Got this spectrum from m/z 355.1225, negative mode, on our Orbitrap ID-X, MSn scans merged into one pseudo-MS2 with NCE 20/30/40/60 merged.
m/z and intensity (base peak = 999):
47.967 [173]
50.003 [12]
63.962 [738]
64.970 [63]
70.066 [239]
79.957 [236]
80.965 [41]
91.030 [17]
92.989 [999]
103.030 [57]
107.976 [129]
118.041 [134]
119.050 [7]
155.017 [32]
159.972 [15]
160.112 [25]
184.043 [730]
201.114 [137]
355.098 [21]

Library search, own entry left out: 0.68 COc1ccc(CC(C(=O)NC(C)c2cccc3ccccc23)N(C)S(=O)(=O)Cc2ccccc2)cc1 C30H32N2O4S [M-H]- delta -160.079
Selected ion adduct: [M-H]-
Which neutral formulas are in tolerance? C14H25FO7S (-2.0 ppm), C18H20N4O2S (-2.6 ppm), C10H19ClF2N8O2 (+2.9 ppm), C17H25Cl2F3 (+3.5 ppm), C16H19F3N4S (+4.3 ppm); 42 CHNOPSFCl formulas within 5 ppm
Identify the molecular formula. C18H20N4O2S
Top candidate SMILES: CN(C1CCN(c2ccc(C#N)nc2)C1)S(=O)(=O)Cc1ccccc1
Putative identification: N-[1-(6-cyanopyridin-3-yl)pyrrolidin-3-yl]-N-methyl-1-phenylmethanesulfonamide
